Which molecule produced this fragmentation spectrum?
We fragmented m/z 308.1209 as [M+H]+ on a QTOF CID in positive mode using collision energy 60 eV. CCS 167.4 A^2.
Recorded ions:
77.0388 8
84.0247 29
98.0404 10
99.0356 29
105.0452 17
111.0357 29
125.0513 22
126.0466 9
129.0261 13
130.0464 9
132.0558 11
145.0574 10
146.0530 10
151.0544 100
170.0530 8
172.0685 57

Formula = C15H15F2N3O2
Smiles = COc1ccc2c(c1)OCCN(c1nccc(C(F)F)n1)C2
